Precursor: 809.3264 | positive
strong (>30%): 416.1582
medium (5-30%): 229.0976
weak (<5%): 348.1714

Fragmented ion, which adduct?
[2M+Na]+
Suggest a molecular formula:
C22H23N3O4
Give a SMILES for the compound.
CC(C)Cn1nc(C(=O)Nc2cccc(C(C)C(=O)O)c2)c2ccccc2c1=O
Instrument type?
Bruker timsTOF Pro 2
Which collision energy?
60 eV
Collision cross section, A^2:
277.8
